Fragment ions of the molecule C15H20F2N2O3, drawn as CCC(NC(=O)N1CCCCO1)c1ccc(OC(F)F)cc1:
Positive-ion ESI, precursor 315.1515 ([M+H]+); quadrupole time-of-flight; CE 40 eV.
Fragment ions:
+++ (>30%): [107.049 [C7H7O+],157.046 [C8H7F2O+]]
++ (5-30%): [86.061 [C4H8NO+],109.045 [C7H6F+],114.055 [C5H8NO2+],131.082 [C5H11N2O2+],185.078 [C10H11F2O+]]
+ (<5%): [117.070 [C9H9+],135.081 [C9H11O+]]
CCS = 172.4
